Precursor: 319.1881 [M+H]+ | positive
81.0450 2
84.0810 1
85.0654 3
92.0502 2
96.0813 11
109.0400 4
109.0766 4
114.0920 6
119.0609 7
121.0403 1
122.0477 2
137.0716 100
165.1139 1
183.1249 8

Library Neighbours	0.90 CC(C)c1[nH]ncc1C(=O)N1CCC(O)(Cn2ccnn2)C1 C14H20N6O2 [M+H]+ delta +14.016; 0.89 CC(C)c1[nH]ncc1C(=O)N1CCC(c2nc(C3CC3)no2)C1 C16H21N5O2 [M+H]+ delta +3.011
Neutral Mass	318.1804
Formula	C15H22N6O2
Fragments	183.1249 C8H15N4O+, 137.0716 C7H9N2O+, 96.0813 C6H10N+
Smiles	CC(C)c1[nH]ncc1C(=O)N1CCCC(O)(Cn2ccnn2)C1
Name	1-[5-(propan-2-yl)-1H-pyrazole-4-carbonyl]-3-[(1H-1,2,3-triazol-1-yl)methyl]piperidin-3-ol
Instrument	Bruker timsTOF Pro 2
Collision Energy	40 eV
Ccs	173.4
